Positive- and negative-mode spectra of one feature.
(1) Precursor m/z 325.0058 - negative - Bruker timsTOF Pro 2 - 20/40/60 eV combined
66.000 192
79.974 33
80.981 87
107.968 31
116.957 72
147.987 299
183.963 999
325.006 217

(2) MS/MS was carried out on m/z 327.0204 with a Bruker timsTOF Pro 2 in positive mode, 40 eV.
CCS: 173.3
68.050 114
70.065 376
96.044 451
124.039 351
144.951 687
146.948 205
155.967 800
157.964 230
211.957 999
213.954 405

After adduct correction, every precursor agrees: 326.0131 from 325.0058 as [M-H]-, 326.0131 from 327.0204 as [M+H]+.
1. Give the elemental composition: C13H11ClN2O4S
2. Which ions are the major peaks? from the [M+H]+ precursor, 211.957 C8H3ClNO2S+; 155.967 C6H3ClNS+; 124.039 C6H6NO2+; 96.044 C5H6NO+; 70.065 C4H8N+
3. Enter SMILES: O=C(O)C1CCN(C(=O)c2cc(-c3ccc(Cl)s3)on2)C1
